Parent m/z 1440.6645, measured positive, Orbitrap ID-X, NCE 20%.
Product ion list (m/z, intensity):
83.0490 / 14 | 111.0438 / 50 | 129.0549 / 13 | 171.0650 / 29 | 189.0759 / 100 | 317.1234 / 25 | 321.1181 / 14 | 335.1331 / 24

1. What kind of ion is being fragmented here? [M+NH4]+
2. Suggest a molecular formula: C66H102O33
3. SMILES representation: CC(=O)OC1C(C)OC(OC(=O)C23CCC(C)(C)CC2C2=CCC4C5(C)CCC(OC6OC(C(=O)O)C(O)C(O)C6OC6OC(CO)C(O)C(O)C6O)C(C)(C=O)C5CCC4(C)C2(C)CC3O)C(OC2OC(C)C(OC3OCC(O)C(O)C3O)C(O)C2O)C1OC1OC(CO)C(O)C1O
4. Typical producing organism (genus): Gypsophila
